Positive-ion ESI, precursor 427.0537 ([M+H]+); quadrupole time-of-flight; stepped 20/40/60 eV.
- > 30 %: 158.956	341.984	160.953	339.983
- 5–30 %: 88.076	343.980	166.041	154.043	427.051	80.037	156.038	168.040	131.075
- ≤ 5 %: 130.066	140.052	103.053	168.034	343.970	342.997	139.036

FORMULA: C17H20BrClN4O2
SMILES: C(NC(=O)Cn1cc(Br)cn1)C(c1ccc(Cl)cc1)N1CCOCC1
NAME: 2-(4-bromo-1H-pyrazol-1-yl)-N-[2-(4-chlorophenyl)-2-(morpholin-4-yl)ethyl]acetamide
